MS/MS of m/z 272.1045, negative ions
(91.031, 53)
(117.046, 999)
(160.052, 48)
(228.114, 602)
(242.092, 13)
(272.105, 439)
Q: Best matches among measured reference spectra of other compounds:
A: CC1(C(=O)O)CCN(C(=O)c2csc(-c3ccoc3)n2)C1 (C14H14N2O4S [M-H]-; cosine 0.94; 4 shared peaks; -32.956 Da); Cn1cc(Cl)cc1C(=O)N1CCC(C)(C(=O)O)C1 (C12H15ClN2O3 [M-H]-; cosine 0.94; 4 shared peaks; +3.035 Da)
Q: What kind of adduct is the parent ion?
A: [M-H]-
Q: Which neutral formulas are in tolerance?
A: C7H21ClN5O2P (-1.3 ppm), C14H15N3O3 (+1.6 ppm), C11H16FN3O4 (-2.6 ppm), C13H20ClNO3 (-5.1 ppm); 25 CHNOPSFCl formulas within 10 ppm
Q: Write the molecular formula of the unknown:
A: C14H15N3O3
Q: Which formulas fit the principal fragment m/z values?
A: 228.114 C13H14N3O-, 160.052 C8H6N3O-, 117.046 C7H5N2-
Q: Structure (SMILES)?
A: CC1(C(=O)O)CCN(C(=O)c2ccc3nccn3c2)C1
Q: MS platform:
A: Bruker timsTOF Pro 2
Q: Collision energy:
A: 20/40/60 eV combined
Q: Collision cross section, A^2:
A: 163.7
